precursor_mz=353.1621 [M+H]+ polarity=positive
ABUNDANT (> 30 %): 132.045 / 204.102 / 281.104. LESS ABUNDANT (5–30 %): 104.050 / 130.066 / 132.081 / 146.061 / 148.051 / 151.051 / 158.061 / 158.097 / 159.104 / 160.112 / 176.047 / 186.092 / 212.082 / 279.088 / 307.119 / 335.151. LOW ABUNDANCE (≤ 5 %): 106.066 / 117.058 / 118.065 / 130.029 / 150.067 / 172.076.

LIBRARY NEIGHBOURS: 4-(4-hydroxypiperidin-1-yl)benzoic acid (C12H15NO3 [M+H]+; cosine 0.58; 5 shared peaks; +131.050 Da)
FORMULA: C19H20N4O3
PRECURSOR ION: C19H21N4O3+
FRAGMENTS: 335.151 C19H19N4O2+, 307.119 C17H15N4O2+, 281.104 C15H13N4O2+, 279.088 C15H11N4O2+, 204.102 C12H14NO2+, 186.092 C12H12NO+, 132.081 C9H10N+, 132.045 C8H6NO+
GROUPS: amide; alcohol; aniline nitrogen; benzene ring; pyridine; piperidine
SMILES: Cc1noc2ncc(NC(=O)c3ccc(N4CCC(O)CC4)cc3)cc12
INSTRUMENT: Bruker timsTOF Pro 2
COLLISION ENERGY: 40 eV
CCS: 200.0
